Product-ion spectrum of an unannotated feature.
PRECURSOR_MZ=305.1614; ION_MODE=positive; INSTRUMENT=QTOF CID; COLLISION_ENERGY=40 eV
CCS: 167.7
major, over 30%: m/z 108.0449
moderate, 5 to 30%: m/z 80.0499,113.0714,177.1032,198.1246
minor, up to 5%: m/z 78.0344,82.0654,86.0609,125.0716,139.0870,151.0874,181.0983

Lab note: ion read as [M+H]+, so M = 305.1614 - 1.0073 = 304.1541 Da.
21 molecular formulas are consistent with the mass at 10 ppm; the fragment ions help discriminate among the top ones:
C12H21FN4O4 -1.8 ppm, 96%
C15H20N4O3 +1.9 ppm, 100%
C9H21N8O2P +5.3 ppm, 100%
C13H19F3N4O +10.0 ppm, 99%
C10H18F2N8O -10.0 ppm, 100%
Rather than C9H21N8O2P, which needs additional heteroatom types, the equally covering C15H20N4O3 is selected (+1.9 ppm, RDBE 8).
Annotated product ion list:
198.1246 C9H16N3O2+, loss of C6H5NO
177.1032 C10H13N2O+, loss of C5H8N2O2
113.0714 C5H9N2O+, loss of C10H12N2O2
108.0449 C6H6NO+, loss of C9H15N3O2
80.0499 C5H6N+, loss of C10H15N3O3
Annotation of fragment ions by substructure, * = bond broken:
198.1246 *NC1COCC1Oc1cnn(CC)c1
113.0714 *Oc1cnn(CC)c1
108.0449 *C(=O)c1[nH]ccc1C
80.0499 *c1[nH]ccc1C
Output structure CCn1cc(OC2COCC2NC(=O)c2[nH]ccc2C)cn1, formula C15H20N4O3.
